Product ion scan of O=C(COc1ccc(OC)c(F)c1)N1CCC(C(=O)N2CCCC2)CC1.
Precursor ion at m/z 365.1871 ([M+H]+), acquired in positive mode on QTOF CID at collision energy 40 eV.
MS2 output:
mz,intensity,formula
126.0917,100,C7H12NO+
155.0505,22,C8H8FO2+
72.0810,18,C4H10N+
181.1340,12,C10H17N2O+
84.0809,12,C5H10N+
112.0761,11,C6H10NO+
124.0759,10,C7H10NO+
266.1185,8,C14H17FNO3+
125.0832,7,C7H11NO+
82.0653,7,C5H8N+
248.1081,7,C14H15FNO2+
96.0810,6,C6H10N+
127.0554,6,C7H8FO+
83.0727,5,C5H9N+
276.1021,5,
140.1065,5,C8H14NO+
139.0987,4,C8H13NO+
195.1490,4,C11H19N2O+
238.1237,4,C13H17FNO2+
97.0883,4,C6H11N+
